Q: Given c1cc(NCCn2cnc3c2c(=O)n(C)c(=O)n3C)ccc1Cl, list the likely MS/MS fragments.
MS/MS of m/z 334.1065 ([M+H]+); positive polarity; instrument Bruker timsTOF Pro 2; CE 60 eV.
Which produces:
dominant [above 30% of base peak] at m/z 119.0727 118.0655 134.0696 147.0679 95.0603 93.0446 118.0699 120.0562.
intermediate [5-30%] at m/z 122.0695 82.0279 148.0767 107.0617 127.0159 80.0485 134.0749.
Ion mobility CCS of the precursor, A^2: 177.4
